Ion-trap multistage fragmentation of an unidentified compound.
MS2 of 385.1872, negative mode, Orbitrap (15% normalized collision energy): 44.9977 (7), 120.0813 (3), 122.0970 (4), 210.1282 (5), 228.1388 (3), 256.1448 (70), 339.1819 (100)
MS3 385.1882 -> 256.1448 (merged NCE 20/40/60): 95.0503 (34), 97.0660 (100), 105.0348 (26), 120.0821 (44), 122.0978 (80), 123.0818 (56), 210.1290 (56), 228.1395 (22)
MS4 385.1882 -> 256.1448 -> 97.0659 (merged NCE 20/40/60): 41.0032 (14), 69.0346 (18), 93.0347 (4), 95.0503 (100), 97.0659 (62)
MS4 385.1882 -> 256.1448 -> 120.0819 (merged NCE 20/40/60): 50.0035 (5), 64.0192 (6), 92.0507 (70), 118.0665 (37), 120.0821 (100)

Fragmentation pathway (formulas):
C20H25N4O4- -(C5H7NO3)-> C15H18N3O- -(C9H9N3)-> C6H9O-
C20H25N4O4- -(C5H7NO3)-> C15H18N3O- -(C7H8N2O)-> C8H10N-
1. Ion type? [M+HCOO]-
2. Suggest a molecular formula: C19H24N4O2
3. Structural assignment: O=C(NC1CC1)C(c1ccccc1)n1cc(C2(O)CCCCC2)nn1
